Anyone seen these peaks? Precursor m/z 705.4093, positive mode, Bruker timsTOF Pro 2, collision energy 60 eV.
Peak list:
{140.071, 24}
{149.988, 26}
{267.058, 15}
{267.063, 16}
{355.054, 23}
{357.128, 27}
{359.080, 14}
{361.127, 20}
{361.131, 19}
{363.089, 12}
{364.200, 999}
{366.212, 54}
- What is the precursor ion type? [2M+Na]+
- What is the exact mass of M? 341.2103
- Provide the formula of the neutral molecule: C20H27N3O2
- Write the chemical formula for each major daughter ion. 364.200 C20H27N3NaO2+
- Substructures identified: amide; benzene ring; pyrazole
- What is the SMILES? CCC(C)(C)c1ccccc1C(=O)NC1CCOC1c1cnn(C)c1
- Identified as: rac-N-[(2R,3S)-2-(1-methyl-1H-pyrazol-4-yl)oxolan-3-yl]-2-(2-methylbutan-2-yl)benzamide
